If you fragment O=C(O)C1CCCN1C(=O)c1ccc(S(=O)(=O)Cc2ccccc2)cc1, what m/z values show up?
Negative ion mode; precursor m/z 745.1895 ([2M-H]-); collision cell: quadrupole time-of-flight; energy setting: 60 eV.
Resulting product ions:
**+++ > 30 %** 231.049
**++ 5–30 %** 139.994; 141.002; 181.021; 208.043; 209.051; 236.040; 264.139; 272.075; 372.091
**+ ≤ 5 %** 262.123; 328.100
